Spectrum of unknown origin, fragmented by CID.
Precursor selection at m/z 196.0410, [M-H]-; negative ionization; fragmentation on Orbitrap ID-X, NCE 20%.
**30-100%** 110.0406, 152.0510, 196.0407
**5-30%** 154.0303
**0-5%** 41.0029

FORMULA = C9H8FNO3
GROUPS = carboxylic acid; amide; benzene ring; aryl fluoride
SMILES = c1c(F)ccc(C(=O)O)c1NC(C)=O
NAME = 2-Acetamido-4-fluorobenzoic acid
